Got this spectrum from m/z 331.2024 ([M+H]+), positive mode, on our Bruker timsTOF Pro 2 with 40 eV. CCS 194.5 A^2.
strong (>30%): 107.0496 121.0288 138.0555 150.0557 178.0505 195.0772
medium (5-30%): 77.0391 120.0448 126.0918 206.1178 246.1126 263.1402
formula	C19H26N2O3
fragments	195.0772 C9H11N2O3+; 150.0557 C8H8NO2+; 138.0555 C7H8NO2+; 121.0288 C7H5O2+; 107.0496 C7H7O+
diagnostic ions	77.0391 = phenyl
smiles	C1CCC(NC(=O)c2ccc(OCC(=O)NC3CCCC3)cc2)C1
